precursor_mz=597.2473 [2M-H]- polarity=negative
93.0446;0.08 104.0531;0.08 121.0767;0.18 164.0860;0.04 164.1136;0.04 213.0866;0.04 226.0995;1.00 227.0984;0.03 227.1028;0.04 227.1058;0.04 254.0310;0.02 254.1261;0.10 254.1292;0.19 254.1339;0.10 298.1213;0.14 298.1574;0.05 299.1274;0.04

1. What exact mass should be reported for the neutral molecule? 299.1270
2. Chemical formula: C16H17N3O3
3. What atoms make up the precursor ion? C32H33N6O6-
4. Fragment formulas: 298.1213 C16H16N3O3-; 254.1292 C15H16N3O-; 226.0995 C13H12N3O-; 121.0767 C7H9N2-; 93.0446 C5H5N2-
5. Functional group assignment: carboxylic acid, amide, benzene ring, imidazole
6. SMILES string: O=C(O)c1cccc(CNC(=O)c2cnc3n2CCCC3)c1
7. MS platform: Bruker timsTOF Pro 2
8. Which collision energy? 60 eV
9. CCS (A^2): 232.6
